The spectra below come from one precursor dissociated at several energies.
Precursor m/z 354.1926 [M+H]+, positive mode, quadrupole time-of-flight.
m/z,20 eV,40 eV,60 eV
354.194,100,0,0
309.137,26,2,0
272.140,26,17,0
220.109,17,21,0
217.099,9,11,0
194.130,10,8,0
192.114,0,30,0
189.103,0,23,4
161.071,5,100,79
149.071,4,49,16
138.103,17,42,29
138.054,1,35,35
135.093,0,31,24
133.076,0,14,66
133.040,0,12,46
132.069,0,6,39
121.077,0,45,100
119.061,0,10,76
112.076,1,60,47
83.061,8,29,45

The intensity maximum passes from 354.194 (C19H24N5O2+) at low energy to 121.077 (C7H9N2+) at high energy.
Formula: C19H23N5O2
Smiles: CCN1C(=O)CC(C(=O)Nc2cccnc2C2CC2)C1c1nccn1C
